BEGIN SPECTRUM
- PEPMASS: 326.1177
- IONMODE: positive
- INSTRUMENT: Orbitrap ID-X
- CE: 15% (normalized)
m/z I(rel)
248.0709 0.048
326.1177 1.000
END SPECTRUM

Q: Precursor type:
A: [M+H]+
Q: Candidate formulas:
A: C22H15NO2 (+0.4 ppm), C12H21F2N3OS2 (+3.1 ppm), C13H24ClNO4S (-3.2 ppm), C13H21ClFNO5 (+3.7 ppm); 27 CHNOPSFCl formulas within 5 ppm
Q: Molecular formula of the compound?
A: C22H15NO2
Q: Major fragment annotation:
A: 248.0709 C16H10NO2+
Q: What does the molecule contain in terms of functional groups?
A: ketone, benzene ring, pyridine
Q: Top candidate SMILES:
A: O=C(c1ccccc1)c1c(-c2ccccc2)[nH]c2ccccc2c1=O
